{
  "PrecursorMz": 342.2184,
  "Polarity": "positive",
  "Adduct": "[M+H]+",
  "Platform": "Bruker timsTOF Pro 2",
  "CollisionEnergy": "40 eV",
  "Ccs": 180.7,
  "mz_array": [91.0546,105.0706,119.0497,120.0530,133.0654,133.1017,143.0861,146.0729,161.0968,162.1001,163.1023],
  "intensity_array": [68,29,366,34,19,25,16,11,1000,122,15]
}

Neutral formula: C20H27N3O2. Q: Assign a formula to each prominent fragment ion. 161.0968 C11H13O+; 119.0497 C8H7O+; 91.0546 C7H7+. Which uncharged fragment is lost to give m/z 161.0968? C9H15N3O. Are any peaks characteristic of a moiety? 91.0546 = benzyl/tropylium. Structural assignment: c1cn(CC)c(C2OCCC2NCc2cccc3c2OC(C)(C)C3)n1.
